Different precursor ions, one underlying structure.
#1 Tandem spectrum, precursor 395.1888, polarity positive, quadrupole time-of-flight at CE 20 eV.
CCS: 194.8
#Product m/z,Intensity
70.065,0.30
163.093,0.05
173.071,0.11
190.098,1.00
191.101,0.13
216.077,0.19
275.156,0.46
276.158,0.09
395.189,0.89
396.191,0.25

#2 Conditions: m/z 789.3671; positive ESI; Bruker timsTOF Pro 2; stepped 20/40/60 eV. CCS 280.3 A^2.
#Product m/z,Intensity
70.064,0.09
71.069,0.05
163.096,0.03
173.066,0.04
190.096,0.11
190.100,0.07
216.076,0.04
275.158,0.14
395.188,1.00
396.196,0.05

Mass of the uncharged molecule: 394.1815 from 395.1888 as [M+H]+; 394.1799 from 789.3671 as [2M+H]+.
formula: C22H23FN4O2
fragments: from the [M+H]+ precursor, 275.156 C16H20FN2O+, 216.077 C11H10N3O2+, 173.071 C10H9N2O+, 163.093 C11H12F+, 70.065 C4H8N+
smiles: N#Cc1ccc(OC2CCN(C(=O)NCC3(c4ccccc4F)CCC3)C2)nc1
name: 3-[(5-cyanopyridin-2-yl)oxy]-N-{[1-(2-fluorophenyl)cyclobutyl]methyl}pyrrolidine-1-carboxamide
